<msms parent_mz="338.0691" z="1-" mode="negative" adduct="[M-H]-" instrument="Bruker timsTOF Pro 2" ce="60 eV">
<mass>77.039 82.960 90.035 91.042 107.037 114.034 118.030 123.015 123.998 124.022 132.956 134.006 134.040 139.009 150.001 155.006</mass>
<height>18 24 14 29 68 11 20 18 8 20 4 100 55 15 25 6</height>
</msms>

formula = C13H16F3NO4S
smiles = O=S(=O)(c1ccccc1NCC1(O)CCOCC1)C(F)(F)F
name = 4-{[(2-trifluoromethanesulfonylphenyl)amino]methyl}oxan-4-ol
